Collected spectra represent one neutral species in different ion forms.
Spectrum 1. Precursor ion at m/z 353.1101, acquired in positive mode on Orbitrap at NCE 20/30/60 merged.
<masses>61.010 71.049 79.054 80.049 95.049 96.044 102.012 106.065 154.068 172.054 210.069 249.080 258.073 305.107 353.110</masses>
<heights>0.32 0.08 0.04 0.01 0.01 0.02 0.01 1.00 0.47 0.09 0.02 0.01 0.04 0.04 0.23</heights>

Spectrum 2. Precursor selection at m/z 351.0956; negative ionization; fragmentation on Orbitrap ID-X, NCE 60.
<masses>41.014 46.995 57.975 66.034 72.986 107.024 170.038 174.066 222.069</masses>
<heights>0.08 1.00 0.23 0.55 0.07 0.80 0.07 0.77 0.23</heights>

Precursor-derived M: 352.1028 from 353.1101 as [M+H]+; 352.1029 from 351.0956 as [M-H]-.
formula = C15H20N4O2S2
fragments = from the [M+H]+ precursor, 172.054 C6H10N3OS+; 154.068 C8H12NS+; 106.065 C7H8N+; 71.049 C4H7O+; 61.010 C2H5S+
smiles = CSCCC(C(=O)Nc1nnc(C2CCCO2)s1)n1cccc1
